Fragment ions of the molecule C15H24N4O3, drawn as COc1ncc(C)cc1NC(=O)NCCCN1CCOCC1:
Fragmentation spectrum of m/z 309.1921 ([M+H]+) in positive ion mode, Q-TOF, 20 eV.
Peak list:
128.1076 : 7 C7H14NO+
139.0868 : 9 C7H11N2O+
145.1343 : 47 C7H17N2O+
165.0666 : 52 C8H9N2O2+
171.1136 : 74 C8H15N2O2+
222.1246 : 70 C11H16N3O2+
309.1927 : 100 C15H25N4O3+
